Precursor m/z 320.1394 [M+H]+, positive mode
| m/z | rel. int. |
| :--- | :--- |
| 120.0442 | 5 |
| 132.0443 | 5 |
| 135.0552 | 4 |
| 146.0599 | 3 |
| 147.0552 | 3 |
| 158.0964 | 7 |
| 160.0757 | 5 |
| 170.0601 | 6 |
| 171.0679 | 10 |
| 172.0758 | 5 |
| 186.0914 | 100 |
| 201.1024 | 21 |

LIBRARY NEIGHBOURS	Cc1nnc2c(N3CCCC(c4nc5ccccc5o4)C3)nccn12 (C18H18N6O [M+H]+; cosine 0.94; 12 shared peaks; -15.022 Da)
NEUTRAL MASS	319.1321
CANDIDATE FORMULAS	C19H17N3O2 (+0.1 ppm), C9H15F2N9O2 (+1.4 ppm), C14H17F4N3O (+4.2 ppm), C12H14FN9O (+5.0 ppm); 21 CHNOPSFCl formulas within 5 ppm
FORMULA	C19H17N3O2
SMILES	c1ccc2oc(C3CCCN(c4nc5ccccc5o4)C3)nc2c1
INSTRUMENT	Orbitrap ID-X
COLLISION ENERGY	NCE 60%
